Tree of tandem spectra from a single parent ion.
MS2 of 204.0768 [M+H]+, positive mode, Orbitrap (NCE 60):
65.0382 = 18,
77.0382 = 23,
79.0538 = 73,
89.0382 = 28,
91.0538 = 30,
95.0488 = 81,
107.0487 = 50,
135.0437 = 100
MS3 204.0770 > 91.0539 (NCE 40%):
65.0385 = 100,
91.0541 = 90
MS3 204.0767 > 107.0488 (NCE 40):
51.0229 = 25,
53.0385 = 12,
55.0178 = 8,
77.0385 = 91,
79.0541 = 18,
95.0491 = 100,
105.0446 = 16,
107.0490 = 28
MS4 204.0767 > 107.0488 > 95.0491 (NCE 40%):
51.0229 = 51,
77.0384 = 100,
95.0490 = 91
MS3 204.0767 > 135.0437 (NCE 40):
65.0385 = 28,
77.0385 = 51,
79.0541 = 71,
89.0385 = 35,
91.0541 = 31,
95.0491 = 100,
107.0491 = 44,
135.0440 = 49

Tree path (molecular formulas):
C10H10N3O2+ -(C3H3N3O2)-> C7H7+
C10H10N3O2+ -(C3H3N3O)-> C7H7O+ -(C)-> C6H7O+
C10H10N3O2+ -(C2H3N3)-> C8H7O2+
1. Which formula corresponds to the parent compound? C10H9N3O2
2. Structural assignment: O=C(O)c1cccc(Cn2ccnn2)c1
